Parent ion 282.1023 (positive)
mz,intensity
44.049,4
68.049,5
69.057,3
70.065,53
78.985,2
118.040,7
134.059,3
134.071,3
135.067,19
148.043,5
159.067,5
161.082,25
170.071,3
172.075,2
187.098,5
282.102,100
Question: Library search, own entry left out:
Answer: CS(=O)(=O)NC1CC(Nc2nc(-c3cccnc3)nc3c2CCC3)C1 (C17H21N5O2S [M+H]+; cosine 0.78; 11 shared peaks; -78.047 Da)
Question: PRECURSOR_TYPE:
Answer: [M+H]+
Question: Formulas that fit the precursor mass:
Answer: C19H11N3 (-1.0 ppm), C11H15N5O2S (+1.3 ppm), C8H16FN5O3S (-2.7 ppm); 10 CHNOPSFCl formulas within 5 ppm
Question: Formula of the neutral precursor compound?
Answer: C11H15N5O2S
Question: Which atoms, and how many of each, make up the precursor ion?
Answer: C11H16N5O2S+
Question: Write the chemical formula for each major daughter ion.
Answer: 187.098 C10H11N4+; 161.082 C8H9N4+; 159.067 C8H7N4+; 148.043 C5H10NO2S+; 135.067 C6H7N4+; 118.040 C6H4N3+; 70.065 C4H8N+; 68.049 C4H6N+
Question: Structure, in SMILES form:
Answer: CS(=O)(=O)NC1CC(Nc2ncnc3[nH]ccc23)C1
Question: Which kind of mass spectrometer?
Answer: Orbitrap ID-X
Question: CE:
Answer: stepped or merged NCE 20/45/60
